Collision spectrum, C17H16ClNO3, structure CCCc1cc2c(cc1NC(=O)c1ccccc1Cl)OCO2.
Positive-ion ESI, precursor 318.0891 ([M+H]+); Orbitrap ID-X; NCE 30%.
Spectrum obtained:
large (over 30%): 318.089 [C17H17ClNO3+], 276.042 [C14H11ClNO3+], 163.075 [C10H11O2+], 138.994 [C7H4ClO+] | medium (5 to 30%): 260.083 [C15H15ClNO+] | small (up to 5%): 151.075 [C9H11O2+], 135.044 [C8H7O2+]
